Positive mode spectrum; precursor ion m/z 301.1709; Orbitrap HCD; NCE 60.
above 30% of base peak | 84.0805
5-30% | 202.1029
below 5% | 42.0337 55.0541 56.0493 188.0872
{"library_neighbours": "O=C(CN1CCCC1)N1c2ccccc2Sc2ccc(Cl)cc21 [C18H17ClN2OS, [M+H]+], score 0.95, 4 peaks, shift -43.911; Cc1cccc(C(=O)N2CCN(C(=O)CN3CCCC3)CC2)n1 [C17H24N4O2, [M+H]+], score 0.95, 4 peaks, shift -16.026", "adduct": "[M+H]+", "formula": "C18H21FN2O", "fragments": "202.1029 C13H13FN+; 84.0805 C5H10N+; 42.0337 C2H4N+", "smiles": "Cc1cc(C(=O)CN2CCCC2)c(C)n1-c1ccc(F)cc1"}
